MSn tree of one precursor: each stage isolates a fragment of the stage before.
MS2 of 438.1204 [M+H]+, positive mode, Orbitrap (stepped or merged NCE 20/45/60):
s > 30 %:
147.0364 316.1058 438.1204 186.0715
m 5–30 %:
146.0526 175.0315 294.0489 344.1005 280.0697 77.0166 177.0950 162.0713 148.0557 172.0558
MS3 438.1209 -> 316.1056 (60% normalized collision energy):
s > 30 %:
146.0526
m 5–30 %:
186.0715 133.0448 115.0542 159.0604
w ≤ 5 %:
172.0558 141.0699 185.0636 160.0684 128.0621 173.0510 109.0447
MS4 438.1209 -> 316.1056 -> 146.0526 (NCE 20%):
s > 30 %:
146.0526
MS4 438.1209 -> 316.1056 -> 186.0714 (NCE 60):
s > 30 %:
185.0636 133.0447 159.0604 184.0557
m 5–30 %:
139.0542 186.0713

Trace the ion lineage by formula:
C19H19F3N5O2S+ -(C2H6N2O2S)-> C17H13F3N3+ -(C12H7F)-> C5H6F2N3+
C19H19F3N5O2S+ -(C2H6N2O2S)-> C17H13F3N3+ -(C5H4F2N2)-> C12H9FN+
1. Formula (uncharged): C19H18F3N5O2S
2. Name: Elenbecestat
3. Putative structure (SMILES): FC(F)c1cnc(C(=O)Nc2ccc(F)c(C34COC(C)C3CSC(N)=N4)c2)cn1
